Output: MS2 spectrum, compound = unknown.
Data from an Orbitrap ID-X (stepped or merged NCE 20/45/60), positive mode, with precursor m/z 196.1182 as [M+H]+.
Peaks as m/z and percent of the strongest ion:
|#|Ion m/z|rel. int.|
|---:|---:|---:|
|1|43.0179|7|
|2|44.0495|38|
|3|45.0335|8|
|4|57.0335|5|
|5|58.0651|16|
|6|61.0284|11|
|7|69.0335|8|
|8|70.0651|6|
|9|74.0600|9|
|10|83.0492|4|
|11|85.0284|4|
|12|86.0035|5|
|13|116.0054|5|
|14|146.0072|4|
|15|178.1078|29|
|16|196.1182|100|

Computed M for [M+H]+: 196.1182 - 1.0073 = 195.1109
C7H17NO5 is the only composition matching at 5 ppm (delta +1.3 ppm, RDBE 0).
Observed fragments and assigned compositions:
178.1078 C7H16NO4+, loss of water (H2O)
74.0600 C3H8NO+, loss of C4H10O4
70.0651 C4H8N+, loss of C3H10O5
69.0335 C4H5O+, loss of C3H13NO4
61.0284 C2H5O2+, loss of C5H13NO3
58.0651 C3H8N+, loss of C4H10O5
45.0335 C2H5O+, loss of C5H13NO4
44.0495 C2H6N+, loss of C5H12O5
43.0179 C2H3O+, loss of C5H15NO4
Give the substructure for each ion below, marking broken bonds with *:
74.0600 *C(O)CNC
61.0284 *C(O)CO
58.0651 *C(*)CNC
The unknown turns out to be meglumine; its formula is C7H17NO5 and its SMILES is CNCC(O)C(O)C(O)C(O)CO.
Which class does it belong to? Organooxygen compounds / Carbohydrates and carbohydrate conjugates
